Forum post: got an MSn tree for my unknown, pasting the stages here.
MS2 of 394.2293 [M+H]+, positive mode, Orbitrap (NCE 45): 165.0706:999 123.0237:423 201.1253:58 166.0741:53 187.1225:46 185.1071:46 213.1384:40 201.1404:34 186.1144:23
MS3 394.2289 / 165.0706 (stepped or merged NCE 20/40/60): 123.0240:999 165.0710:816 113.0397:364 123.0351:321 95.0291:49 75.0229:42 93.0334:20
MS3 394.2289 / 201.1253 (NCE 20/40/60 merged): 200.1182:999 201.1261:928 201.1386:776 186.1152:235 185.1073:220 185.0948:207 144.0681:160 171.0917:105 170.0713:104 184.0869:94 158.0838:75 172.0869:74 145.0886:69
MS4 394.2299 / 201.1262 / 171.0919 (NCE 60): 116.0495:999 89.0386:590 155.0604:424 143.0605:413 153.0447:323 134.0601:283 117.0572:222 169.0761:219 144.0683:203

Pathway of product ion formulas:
C24H29FN3O+, minus C14H19N3 gives C10H10FO+
C24H29FN3O+, minus C12H14FO gives C12H15N3+, minus CH4N gives C11H11N2+
FORMULA	C24H28FN3O
CLASS	Organic oxygen compounds > Organooxygen compounds > Carbonyl compounds
NAME	lumateperone
SMILES	CN1CCN2c3c(cccc31)C1CN(CCCC(=O)c3ccc(F)cc3)CCC12
